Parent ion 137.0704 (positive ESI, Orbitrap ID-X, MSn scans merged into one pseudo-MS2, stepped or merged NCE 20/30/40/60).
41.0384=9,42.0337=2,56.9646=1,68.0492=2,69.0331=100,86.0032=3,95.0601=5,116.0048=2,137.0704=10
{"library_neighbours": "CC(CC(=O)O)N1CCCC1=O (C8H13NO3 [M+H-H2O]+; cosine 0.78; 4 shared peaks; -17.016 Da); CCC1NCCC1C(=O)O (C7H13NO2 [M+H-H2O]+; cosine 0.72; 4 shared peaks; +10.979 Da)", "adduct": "[M+H-H2O]+", "formula": "C7H10N2O2", "fragments": "95.0601 C5H7N2+; 69.0331 C4H5O+; 41.0384 C3H5+", "name": "3-(1H-Pyrazol-1-yl)butanoic acid", "smiles": "CC(CC(=O)O)n1cccn1"}
